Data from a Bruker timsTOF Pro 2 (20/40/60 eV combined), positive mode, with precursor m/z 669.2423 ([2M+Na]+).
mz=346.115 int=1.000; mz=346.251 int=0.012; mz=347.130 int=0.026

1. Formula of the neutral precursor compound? C18H17N3O3
